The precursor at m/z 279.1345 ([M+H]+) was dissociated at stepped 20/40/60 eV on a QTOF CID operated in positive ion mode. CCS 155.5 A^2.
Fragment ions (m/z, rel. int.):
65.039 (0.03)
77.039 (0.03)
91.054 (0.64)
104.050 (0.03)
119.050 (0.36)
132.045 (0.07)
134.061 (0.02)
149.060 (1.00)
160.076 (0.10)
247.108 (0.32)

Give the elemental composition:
C14H18N2O4
Give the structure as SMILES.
C(N)(=O)C1CN(C(=O)c2ccccc2COC)CCO1
